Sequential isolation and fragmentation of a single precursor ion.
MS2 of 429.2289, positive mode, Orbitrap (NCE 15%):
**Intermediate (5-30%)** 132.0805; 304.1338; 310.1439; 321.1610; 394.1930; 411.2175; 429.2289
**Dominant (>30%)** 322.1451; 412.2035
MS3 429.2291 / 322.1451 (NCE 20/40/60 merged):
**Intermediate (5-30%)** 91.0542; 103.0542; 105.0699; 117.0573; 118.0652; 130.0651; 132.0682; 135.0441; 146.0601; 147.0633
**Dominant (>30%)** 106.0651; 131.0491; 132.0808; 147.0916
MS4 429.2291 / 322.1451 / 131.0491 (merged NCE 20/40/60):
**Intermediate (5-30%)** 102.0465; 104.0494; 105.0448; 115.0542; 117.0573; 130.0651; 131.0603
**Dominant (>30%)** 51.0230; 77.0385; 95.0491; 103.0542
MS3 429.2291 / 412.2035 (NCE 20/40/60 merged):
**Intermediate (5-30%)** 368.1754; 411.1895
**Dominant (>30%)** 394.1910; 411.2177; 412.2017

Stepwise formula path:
C26H29N4O2+, minus C3H11N2O2 gives C23H18N2+
C26H29N4O2+, minus H3N gives C26H26N3O2+
Question: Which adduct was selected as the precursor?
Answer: [M+H]+
Question: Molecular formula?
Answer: C26H28N4O2
Question: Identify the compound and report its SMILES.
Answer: c1ccc(NC(=O)c2ccc(CCCC(=O)Nc3ccc(C4CC4N)cc3)cc2)c(N)c1
Question: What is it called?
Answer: CORIN
